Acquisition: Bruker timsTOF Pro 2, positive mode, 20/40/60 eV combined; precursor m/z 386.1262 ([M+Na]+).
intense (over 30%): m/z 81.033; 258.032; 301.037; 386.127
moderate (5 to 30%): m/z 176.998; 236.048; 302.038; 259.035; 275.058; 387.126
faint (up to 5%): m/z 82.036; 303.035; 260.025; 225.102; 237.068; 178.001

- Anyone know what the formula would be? C16H21N5O3S
- Write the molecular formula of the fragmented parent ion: C16H21N5NaO3S+
- Top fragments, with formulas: 301.037 C11H10N4NaO3S+, 275.058 C10H12N4NaO2S+, 258.032 C10H9N3NaO2S+, 236.048 C10H10N3O2S+, 81.033 C5H5O+
- To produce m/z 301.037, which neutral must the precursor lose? C5H11N
- rdbe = 9
- functional_groups: amide; imide; urea; thioether; furan
- Elucidated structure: CC(Sc1nncn1Cc1ccco1)C(=O)NC(=O)NC1CCCC1
